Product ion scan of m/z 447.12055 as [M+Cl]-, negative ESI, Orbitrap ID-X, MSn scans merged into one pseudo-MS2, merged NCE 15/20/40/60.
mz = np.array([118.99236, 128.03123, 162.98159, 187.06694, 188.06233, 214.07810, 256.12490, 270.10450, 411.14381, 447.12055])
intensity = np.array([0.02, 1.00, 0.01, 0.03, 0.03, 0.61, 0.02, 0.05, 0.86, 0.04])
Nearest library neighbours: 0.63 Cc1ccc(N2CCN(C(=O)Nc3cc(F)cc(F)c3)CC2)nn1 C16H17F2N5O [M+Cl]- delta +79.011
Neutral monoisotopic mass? 412.1511
Formulas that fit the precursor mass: C22H19F3N4O (+0.1 ppm), C19H20F4N4O2 (-2.6 ppm), C13H25ClF4N4O4 (+2.7 ppm); 86 CHNOPSFCl formulas within 5 ppm
Empirical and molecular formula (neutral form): C22H19F3N4O
Fragmentation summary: 411.14381 C22H18F3N4O-, 270.10450 C15H13FN3O-, 214.07810 C12H9FN3-, 187.06694 C11H8FN2-, 128.03123 C6H4F2N-
Deduced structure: O=C(Nc1cc(F)cc(F)c1)C1CCCN(c2ccnc(-c3ccc(F)cc3)n2)C1
